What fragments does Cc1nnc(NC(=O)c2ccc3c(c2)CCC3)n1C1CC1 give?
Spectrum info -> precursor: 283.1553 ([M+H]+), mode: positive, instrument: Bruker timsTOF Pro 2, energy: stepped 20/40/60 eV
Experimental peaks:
ProductMz, RelativeIntensity
91.0547, 16
115.0546, 37
117.0702, 32
145.0658, 100
283.1557, 52
